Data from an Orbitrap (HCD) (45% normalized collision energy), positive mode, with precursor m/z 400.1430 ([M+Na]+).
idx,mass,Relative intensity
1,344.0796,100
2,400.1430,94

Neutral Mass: 377.1540
Formula: C22H20FN3O2
Rdbe: 14
Smiles: CC(C)Cn1c(-c2ccc(F)cc2)nc2c(c(=O)c3ccccc3n2C)c1=O
